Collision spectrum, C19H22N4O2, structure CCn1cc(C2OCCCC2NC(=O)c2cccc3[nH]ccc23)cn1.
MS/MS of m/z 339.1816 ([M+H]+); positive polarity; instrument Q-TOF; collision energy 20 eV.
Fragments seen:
179.119|999[C10H15N2O+] 144.045|276[C9H6NO+] 161.072|106[C9H9N2O+] 339.181|49[C19H23N4O2+] 243.113|37[C14H15N2O2+] 178.134|24[C10H16N3+]
CCS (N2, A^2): 183.3
